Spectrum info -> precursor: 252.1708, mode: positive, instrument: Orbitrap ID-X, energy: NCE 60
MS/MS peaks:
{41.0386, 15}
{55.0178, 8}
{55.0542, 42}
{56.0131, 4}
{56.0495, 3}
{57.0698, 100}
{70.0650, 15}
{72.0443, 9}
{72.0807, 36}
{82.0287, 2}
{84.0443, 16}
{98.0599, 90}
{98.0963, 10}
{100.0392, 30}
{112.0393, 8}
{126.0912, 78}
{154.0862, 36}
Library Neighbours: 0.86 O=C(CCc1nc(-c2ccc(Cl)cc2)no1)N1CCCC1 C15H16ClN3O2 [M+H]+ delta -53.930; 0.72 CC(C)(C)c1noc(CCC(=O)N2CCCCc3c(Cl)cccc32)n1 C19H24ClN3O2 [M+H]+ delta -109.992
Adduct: [M+H]+
Candidate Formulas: C13H21N3O2 (+0.6 ppm), C10H22FN3O3 (-4.0 ppm), C8H22ClN7 (+4.0 ppm)
Formula: C13H21N3O2
Precursor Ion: C13H22N3O2+
Fragments: 126.0912 C7H12NO+; 98.0599 C5H8NO+; 72.0807 C4H10N+; 57.0698 C4H9+; 55.0542 C4H7+
Rdbe: 5
Smiles: CC(C)(C)c1noc(CCC(=O)N2CCCC2)n1
